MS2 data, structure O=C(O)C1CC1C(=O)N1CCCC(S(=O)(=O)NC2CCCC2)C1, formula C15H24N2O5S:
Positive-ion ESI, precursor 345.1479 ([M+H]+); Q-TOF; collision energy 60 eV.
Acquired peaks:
strong (>30%): 84.081 [C5H10N+]
medium (5-30%): 113.023 [C5H5O3+] 110.060 [C6H8NO+] 124.040 [C6H6NO2+] 108.082 85.028 [C4H5O2+] 122.097 [C8H12N+]
weak (<5%): 95.014 [C5H3O2+] 67.055 [C5H7+] 178.085 [C10H12NO2+] 145.100 117.071 92.050 [C6H6N+] 150.091 [C9H12NO+] 82.029 [C4H4NO+] 94.064 [C6H8N+] 117.056 105.058 [C7H7N+]
